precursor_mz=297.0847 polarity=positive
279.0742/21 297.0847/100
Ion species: [M+H]+. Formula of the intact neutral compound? C14H11F3N2O2. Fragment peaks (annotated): 279.0742 C14H10F3N2O+. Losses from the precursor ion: H2O (water) to 279.0742. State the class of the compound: Trifluoromethylbenzenes. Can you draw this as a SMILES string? Cc1c(Nc2ncccc2C(=O)O)cccc1C(F)(F)F. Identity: Flunixin. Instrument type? Orbitrap ID-X. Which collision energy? 20% (normalized).
